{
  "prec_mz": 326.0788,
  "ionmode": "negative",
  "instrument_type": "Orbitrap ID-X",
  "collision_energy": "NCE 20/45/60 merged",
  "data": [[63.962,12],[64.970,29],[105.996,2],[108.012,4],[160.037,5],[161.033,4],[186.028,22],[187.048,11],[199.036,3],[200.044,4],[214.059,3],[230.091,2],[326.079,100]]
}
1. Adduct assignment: [M-H]-
2. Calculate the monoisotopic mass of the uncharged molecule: 327.0864
3. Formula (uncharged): C11H16F3N3O3S
4. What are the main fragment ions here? 187.048 C8H6F3N2-, 64.970 HO2S-, 63.962 O2S-
5. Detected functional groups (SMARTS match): methoxy; sulfonamide; pyridine; trifluoromethyl
6. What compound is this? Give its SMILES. N(CC)S(=O)(=O)c1ccc(C(F)(F)F)nc1NCCOC
